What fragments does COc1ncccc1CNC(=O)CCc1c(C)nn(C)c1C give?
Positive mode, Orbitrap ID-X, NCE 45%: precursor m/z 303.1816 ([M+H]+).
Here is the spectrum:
- major (> 30 %): 110.060 [C6H8NO+],122.060 [C7H8NO+],123.091 [C7H11N2+]
- moderate (5–30 %): 94.065 [C6H8N+],165.102 [C9H13N2O+]
- minor (≤ 5 %): 92.049 [C6H6N+],108.044 [C6H6NO+],111.091 [C6H11N2+]
